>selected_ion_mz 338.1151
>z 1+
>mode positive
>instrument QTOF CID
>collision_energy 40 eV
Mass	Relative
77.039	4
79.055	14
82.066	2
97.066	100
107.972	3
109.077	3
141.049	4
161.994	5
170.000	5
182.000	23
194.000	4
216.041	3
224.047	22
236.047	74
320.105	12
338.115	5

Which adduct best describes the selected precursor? [M+H]+
What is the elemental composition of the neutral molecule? C13H18F3N3O2S
Identify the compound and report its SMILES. CC1(C)CN(c2nc(C(F)(F)F)ns2)CC2(CCCOC2)O1
Record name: 2,2-dimethyl-4-[3-(trifluoromethyl)-1,2,4-thiadiazol-5-yl]-1,8-dioxa-4-azaspiro[5.5]undecane
